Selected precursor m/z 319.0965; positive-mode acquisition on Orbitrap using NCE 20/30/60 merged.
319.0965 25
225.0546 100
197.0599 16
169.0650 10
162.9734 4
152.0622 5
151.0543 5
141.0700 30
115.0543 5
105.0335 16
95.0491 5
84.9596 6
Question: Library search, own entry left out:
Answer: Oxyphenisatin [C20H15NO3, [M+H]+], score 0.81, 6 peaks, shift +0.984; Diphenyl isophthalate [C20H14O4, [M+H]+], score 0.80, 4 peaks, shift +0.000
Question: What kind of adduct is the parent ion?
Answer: [M+H]+
Question: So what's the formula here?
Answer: C20H14O4
Question: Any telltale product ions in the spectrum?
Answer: 105.0335 = benzoyl
Question: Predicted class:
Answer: Benzofuranones
Question: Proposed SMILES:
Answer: O=C1OC(c2ccc(O)cc2)(c2ccc(O)cc2)c2ccccc21
Question: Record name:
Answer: phenolphthalein
